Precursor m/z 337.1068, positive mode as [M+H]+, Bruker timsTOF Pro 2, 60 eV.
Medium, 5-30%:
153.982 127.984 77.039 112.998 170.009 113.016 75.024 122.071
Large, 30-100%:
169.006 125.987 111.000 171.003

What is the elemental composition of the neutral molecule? C15H17ClN4O3
Tentative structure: COc1cc(Cl)ccc1C(=O)NCC1CCOC1c1ncn[nH]1
